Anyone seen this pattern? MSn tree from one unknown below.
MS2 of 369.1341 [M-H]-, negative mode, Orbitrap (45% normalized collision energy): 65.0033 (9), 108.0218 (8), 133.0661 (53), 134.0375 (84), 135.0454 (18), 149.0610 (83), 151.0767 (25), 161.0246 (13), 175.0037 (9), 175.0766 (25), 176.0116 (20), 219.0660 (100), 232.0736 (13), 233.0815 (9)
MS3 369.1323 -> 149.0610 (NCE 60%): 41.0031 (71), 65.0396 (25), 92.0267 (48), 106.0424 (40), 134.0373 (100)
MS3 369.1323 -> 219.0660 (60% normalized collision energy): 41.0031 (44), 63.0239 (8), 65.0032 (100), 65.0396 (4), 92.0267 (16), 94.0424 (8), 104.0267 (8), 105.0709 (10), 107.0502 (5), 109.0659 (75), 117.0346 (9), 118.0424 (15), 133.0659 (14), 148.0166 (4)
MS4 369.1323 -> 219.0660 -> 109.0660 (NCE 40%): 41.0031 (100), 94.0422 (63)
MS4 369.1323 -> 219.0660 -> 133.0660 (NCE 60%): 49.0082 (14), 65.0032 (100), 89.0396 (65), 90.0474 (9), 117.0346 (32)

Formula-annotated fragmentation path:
C21H21O6- -(C12H12O4)-> C9H9O2-
C21H21O6- -(C9H10O2)-> C12H11O4- -(C5H2O3)-> C7H9O-
C21H21O6- -(C9H10O2)-> C12H11O4- -(C3H2O3)-> C9H9O-
formula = C21H22O6
np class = Shikimates and Phenylpropanoids / Flavonoids
smiles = COc1cc(C2CC(=O)c3c(cc(O)c(CC=C(C)C)c3O)O2)ccc1O
name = 5,7-dihydroxy-2-(4-hydroxy-3-methoxyphenyl)-6-(3-methylbut-2-enyl)-2,3-dihydrochromen-4-one
reported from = Paulownia tomentosa
